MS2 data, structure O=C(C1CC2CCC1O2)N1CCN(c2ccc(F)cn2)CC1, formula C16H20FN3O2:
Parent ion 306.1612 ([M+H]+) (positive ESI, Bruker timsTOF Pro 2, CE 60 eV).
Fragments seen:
76.019 ... 0.07
77.039 ... 0.54
79.055 ... 0.58
81.034 ... 0.24
96.025 ... 0.54
97.065 ... 0.07
112.056 ... 0.14
113.051 ... 0.10
122.041 ... 0.04
125.050 ... 0.03
137.052 ... 0.20
138.047 ... 0.03
139.067 ... 1.00
151.067 ... 0.04
165.083 ... 0.09
166.078 ... 0.07
